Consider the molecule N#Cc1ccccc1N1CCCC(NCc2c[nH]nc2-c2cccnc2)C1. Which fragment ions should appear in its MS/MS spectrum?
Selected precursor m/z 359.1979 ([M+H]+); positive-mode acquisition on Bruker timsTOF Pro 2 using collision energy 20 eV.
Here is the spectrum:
158.0718(12) [C9H8N3+]
185.1080(25) [C12H13N2+]
202.1345(100) [C12H16N3+]
359.1986(29) [C21H23N6+]
